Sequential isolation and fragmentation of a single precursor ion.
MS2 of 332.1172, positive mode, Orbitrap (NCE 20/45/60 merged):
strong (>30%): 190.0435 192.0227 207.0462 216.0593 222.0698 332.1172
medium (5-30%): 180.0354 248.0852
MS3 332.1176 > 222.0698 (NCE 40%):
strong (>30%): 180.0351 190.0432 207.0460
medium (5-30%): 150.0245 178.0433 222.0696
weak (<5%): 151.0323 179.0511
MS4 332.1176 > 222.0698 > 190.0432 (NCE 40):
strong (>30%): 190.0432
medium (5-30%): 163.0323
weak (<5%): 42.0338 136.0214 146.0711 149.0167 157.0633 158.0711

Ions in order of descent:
C15H18N5O2S+ -(C5H6N2O)-> C10H12N3OS+ -(CH4O)-> C9H8N3S+
Give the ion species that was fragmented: [M+H]+
Determine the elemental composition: C15H17N5O2S
Inferred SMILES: COC1CC(c2nnc(C)o2)N(c2ncnc3sc(C)cc23)C1
